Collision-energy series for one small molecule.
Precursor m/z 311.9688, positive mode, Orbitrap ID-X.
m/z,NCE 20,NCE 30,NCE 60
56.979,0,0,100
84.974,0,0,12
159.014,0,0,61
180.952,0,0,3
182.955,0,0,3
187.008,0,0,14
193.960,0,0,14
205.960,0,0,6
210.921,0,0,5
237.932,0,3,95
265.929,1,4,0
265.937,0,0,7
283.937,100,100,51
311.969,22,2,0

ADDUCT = [M+H]+
FORMULA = C12H10BrNO2S
SMILES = CCOC(=O)c1csc(-c2ccccc2Br)n1
